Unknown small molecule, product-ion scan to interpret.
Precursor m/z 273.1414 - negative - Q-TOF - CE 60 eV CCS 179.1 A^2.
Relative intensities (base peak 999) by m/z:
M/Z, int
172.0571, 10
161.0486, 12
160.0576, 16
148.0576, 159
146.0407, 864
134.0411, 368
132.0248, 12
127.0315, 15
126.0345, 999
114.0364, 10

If [M-H]- is correct, the neutral compound is 273.1414 + 1.0073 = 274.1487 Da.
Only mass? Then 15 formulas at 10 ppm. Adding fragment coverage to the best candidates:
C16H19FN2O +2.0 ppm, 100%
C19H18N2 +6.1 ppm, 42%
C16H22N2S -6.2 ppm, 42%
C9H16F2N8 +7.6 ppm, 22%
C11H22N4O2S +8.5 ppm, 99%
Looks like C16H19FN2O is the answer: fragments fit, +2.0 ppm, RDBE 8.
Can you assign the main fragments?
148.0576 C9H7FN-, loss of C7H11NO
146.0407 C9H5FN-, loss of C7H13NO
134.0411 C8H5FN-, loss of C8H13NO
126.0345 C9H4N-, loss of C7H14FNO
Cleavage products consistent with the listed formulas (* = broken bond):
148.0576 *Cc1c[nH]c2cc(F)ccc12
146.0407 *Cc1c[nH]c2cc(F)ccc12
134.0411 *c1c[nH]c2cc(F)ccc12
126.0345 *Cc1c[nH]c2cc(*)ccc12
All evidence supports C16H19FN2O with the connectivity CC(C)C1(NC(=O)Cc2c[nH]c3cc(F)ccc23)CC1.
